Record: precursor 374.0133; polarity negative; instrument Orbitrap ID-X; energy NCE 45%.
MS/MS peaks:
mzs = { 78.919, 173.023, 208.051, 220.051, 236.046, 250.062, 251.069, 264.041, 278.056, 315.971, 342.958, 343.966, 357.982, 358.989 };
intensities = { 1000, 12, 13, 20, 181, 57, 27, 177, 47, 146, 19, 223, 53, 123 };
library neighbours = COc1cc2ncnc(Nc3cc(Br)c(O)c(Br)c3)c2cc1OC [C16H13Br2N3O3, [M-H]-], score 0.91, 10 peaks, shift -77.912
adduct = [M-H]-
formula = C16H14BrN3O3
class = Diazanaphthalenes / Benzodiazines
smiles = COc1cc2ncnc(Nc3ccc(O)c(Br)c3)c2cc1OC
name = WHI-P154
